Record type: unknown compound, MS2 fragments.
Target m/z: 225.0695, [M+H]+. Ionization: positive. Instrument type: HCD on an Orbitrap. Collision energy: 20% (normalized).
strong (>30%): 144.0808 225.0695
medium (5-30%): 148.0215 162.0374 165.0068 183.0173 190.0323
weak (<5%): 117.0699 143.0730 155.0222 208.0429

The [M+H]+ assignment implies a neutral mass of 225.0695 - 1.0073 = 224.0622 Da.
5 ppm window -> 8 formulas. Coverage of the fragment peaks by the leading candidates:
C8H6F2N6 +0.1 ppm, 2%
C10H12N2O2S +1.2 ppm, 79%
C5H7F3N6O -5.0 ppm, 2%
A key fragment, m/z 144.0808, matches C10H10N+ derived from C10H12N2O2S and has no counterpart in C8H6F2N6.
Best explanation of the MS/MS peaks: C10H12N2O2S (+1.2 ppm, RDBE 6).
Interpreting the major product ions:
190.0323 C10H8NOS+, loss of H5NO
162.0374 C9H8NS+, loss of CH5NO2
148.0215 C8H6NS+, loss of C2H7NO2
144.0808 C10H10N+, loss of H3NO2S
Fragments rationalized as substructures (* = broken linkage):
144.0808 *c1ccccc1N1CCCC1*
Taken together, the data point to O=S1(=O)NC2CCCN2c2ccccc21 (C10H12N2O2S).
Remember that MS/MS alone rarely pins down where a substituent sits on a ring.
